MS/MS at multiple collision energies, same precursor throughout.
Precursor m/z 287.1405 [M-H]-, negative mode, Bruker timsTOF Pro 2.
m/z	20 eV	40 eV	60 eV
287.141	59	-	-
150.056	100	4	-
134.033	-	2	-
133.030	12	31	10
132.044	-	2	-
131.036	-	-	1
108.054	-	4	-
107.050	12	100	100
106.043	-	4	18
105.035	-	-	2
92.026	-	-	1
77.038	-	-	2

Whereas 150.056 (C8H8NO2-) is the most intense fragment under gentle conditions, 107.050 (C7H7O-) prevails under harsh ones.
1. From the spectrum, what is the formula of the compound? C16H20N2O3
2. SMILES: CC1CC1N1CC(NC(=O)Cc2ccccc2O)CC1=O
3. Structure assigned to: 2-(2-hydroxyphenyl)-N-[1-(2-methylcyclopropyl)-5-oxopyrrolidin-3-yl]acetamide
